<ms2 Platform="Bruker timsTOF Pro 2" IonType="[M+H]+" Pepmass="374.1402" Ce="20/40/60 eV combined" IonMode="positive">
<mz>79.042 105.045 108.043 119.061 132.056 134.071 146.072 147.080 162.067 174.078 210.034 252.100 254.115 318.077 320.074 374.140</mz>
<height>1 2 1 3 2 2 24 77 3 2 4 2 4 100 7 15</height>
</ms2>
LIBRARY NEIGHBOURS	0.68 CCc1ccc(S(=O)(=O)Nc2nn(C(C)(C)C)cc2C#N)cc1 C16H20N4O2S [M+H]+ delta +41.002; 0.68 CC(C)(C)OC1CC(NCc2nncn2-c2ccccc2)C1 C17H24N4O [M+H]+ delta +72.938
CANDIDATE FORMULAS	C12H21F6NO5 (+1.4 ppm), C10H18F3N7O5 (+2.1 ppm), C16H19N7O2S (+2.2 ppm), C11H24ClN5O7 (-9.4 ppm); 94 CHNOPSFCl formulas within 10 ppm
FORMULA	C16H19N7O2S
NEUTRAL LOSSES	C4H8 (butene) to 318.077
SMILES	Cc1nn(C)c2ncc(S(=O)(=O)Nc3nn(C(C)(C)C)cc3C#N)cc12
